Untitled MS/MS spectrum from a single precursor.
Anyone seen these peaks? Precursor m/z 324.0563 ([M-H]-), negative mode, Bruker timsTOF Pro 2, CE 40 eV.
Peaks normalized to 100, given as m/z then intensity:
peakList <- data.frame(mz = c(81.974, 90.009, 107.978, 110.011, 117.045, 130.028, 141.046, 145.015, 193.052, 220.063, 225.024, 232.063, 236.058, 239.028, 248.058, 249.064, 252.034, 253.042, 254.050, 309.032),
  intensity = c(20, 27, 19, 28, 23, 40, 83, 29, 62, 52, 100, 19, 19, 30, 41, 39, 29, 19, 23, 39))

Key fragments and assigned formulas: 248.058 C13H6N5O-, 225.024 C11H5N4S-, 193.052 C11H5N4-. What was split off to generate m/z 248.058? C2H4OS. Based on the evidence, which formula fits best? C15H11N5O2S. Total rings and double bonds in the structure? 13. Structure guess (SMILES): CSc1nn(-c2ccccc2)c(NC(=O)c2cocn2)c1C#N.
